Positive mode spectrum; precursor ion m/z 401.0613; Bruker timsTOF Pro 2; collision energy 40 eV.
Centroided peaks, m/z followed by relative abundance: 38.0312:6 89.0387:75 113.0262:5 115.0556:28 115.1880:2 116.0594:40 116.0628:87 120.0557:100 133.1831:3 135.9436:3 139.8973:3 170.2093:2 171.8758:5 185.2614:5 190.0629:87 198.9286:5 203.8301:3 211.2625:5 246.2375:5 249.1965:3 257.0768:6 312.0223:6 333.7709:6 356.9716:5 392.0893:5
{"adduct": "[M+H]+", "neutral_mass": "400.0535", "precursor_ion": "C18H18BrN4O2+", "fragments": "190.0629 C9H8N3O2+; 120.0557 C6H6N3+; 116.0628 C9H8+; 115.0556 C9H7+; 89.0387 C7H5+", "formula": "C18H17BrN4O2", "rdbe": "12", "groups": "amide, benzene ring, pyrazole, aryl bromide", "smiles": "Cc1oc(-c2cnn(C)c2)nc1C(=O)NC1CCc2c(Br)cccc21"}
